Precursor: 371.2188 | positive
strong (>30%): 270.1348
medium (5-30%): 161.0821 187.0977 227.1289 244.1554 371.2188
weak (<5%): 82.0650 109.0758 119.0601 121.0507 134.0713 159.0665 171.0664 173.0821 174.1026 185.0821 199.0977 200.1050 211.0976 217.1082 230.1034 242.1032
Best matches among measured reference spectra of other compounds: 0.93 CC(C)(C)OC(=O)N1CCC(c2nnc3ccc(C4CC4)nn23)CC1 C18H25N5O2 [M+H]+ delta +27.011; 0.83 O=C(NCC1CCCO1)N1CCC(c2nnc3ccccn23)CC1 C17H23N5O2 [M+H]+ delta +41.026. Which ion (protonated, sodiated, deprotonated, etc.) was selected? [M+H]+. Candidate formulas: C19H26N6O2 (-0.5 ppm), C10H28FN10O2P (-0.8 ppm), C17H35ClO6 (-1.9 ppm); 26 CHNOPSFCl formulas within 5 ppm. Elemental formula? C19H26N6O2. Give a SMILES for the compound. O=C(NC1CCOCC1)N1CCC(c2nnc3ccc(C4CC4)nn23)CC1. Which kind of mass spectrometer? Orbitrap ID-X. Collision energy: merged NCE 20/30/60.
